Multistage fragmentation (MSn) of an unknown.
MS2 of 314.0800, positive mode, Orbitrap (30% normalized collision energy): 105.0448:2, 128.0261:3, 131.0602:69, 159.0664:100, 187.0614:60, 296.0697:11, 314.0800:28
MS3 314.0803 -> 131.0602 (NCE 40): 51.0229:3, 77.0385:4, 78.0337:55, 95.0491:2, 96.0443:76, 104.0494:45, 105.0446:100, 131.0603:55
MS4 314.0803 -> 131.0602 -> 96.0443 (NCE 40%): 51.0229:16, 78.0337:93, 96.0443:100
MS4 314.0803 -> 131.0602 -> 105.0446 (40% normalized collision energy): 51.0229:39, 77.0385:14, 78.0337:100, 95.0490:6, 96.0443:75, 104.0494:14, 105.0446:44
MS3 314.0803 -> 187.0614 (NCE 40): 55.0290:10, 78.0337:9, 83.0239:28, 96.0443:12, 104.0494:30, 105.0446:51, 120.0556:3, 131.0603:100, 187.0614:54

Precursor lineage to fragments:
C15H13ClN5O+ -(C6H6ClN)-> C9H7N4O+
adduct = [M+H]+
formula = C15H12ClN5O
smiles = c1(CC(=O)Nc2ccc(Cl)cc2)nc(-c2ccccn2)n[nH]1
